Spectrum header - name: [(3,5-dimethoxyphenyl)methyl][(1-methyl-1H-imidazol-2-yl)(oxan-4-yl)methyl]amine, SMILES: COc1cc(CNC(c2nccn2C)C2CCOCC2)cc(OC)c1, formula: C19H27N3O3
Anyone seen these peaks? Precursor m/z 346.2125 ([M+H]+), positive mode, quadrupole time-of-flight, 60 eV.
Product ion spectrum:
149.108 999 C9H13N2+
147.092 483 C9H11N2+
151.077 441 C9H11O2+
83.061 389 C4H7N2+
133.077 379 C8H9N2+
95.061 316 C5H7N2+
134.084 296 C8H10N2+
96.069 270 C5H8N2+
Collision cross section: 180.2
